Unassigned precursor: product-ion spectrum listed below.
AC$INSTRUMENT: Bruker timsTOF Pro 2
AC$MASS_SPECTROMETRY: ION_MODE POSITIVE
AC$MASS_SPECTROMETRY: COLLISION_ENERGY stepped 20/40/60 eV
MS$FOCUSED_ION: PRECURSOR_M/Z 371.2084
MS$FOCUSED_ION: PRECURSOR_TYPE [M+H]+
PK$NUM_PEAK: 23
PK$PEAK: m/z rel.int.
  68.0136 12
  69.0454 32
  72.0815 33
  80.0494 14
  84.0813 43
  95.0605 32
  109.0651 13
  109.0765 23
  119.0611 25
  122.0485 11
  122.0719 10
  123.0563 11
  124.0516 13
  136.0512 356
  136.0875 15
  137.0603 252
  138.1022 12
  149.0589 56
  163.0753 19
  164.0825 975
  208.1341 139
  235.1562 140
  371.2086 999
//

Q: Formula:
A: C20H26N4O3
Q: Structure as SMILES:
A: COc1ccc2c(c1)OC(C)(C)CN(C(=O)Nc1cn(C)nc1C1CC1)C2
